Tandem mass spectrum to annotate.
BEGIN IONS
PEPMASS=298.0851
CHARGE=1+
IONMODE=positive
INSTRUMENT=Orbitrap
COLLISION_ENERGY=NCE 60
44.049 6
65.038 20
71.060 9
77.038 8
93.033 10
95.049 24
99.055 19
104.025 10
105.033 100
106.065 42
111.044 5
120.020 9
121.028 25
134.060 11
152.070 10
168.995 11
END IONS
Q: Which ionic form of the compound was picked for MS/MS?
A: [M+H]+
Q: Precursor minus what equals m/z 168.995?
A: C5H11N3O
Q: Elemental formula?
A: C12H15N3O4S
Q: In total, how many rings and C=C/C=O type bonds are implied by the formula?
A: 7
Q: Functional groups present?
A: amide, lactam, sulfonamide, benzene ring, piperazine
Q: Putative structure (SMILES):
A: CNC(=O)c1cccc(S(=O)(=O)N2CCNC(=O)C2)c1
